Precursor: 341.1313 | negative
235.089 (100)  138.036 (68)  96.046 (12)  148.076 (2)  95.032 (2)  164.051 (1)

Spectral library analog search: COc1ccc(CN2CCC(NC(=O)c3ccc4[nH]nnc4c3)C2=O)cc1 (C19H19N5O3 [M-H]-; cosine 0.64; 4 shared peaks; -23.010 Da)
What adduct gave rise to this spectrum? [M-H]-
Monoisotopic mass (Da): 342.1380
Proposed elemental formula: C19H19FN2O3
Rings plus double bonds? 11
SMILES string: O=C(NCCC(=O)N1CCOc2ccccc2C1)c1cccc(F)c1
Instrument: Bruker timsTOF Pro 2
Collision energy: 20/40/60 eV combined
Collision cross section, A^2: 177.3
